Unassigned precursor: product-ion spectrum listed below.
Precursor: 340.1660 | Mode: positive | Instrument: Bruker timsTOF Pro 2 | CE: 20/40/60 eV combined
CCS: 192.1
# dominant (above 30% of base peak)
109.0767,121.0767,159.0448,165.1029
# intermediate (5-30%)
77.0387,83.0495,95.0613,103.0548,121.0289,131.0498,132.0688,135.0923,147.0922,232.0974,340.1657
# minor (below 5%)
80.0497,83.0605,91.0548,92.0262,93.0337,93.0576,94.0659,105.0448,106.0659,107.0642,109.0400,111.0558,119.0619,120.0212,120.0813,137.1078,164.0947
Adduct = [M+H]+
Neutral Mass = 339.1583
Fragments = 165.1029 C9H13N2O+, 159.0448 C10H7O2+, 121.0767 C7H9N2+, 121.0289 C7H5O2+, 109.0767 C6H9N2+
Diagnostic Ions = 77.0387 = phenyl
Formula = C19H21N3O3
Groups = amide; benzene ring; pyrazole; alkyne
Smiles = C#CCOc1ccc(C(=O)NC2CCOC(c3ccnn3C)C2)cc1
